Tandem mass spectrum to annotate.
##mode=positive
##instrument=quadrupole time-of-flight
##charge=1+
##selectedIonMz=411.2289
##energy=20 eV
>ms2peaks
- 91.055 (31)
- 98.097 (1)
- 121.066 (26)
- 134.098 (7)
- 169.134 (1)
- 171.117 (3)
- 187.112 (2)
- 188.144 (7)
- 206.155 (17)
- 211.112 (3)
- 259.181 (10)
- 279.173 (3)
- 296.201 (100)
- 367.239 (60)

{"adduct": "[M+H]+", "formula": "C24H30N2O4", "name": "benzyl N-{1-[2-(4-methoxyphenyl)azepan-1-yl]-1-oxopropan-2-yl}carbamate", "smiles": "COc1ccc(C2CCCCCN2C(=O)C(C)NC(=O)OCc2ccccc2)cc1"}
